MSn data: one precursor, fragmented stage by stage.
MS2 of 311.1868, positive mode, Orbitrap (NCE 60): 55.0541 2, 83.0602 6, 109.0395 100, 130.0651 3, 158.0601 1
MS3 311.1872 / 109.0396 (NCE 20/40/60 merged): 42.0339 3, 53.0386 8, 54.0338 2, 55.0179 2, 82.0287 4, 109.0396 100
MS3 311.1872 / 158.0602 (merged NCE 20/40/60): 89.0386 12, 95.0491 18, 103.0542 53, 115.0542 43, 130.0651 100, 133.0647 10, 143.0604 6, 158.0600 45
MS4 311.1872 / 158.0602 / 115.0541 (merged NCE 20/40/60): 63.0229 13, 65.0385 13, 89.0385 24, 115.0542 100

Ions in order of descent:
C18H23N4O+, minus C13H18N2 gives C5H5N2O+
C18H23N4O+, minus C8H15N3 gives C10H8NO+, minus CHNO gives C9H7+
{"adduct": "[M+H]+", "formula": "C18H22N4O", "smiles": "Cn1cc(C(=O)Nc2ccc(C3CC3NCC3CC3)cc2)cn1"}
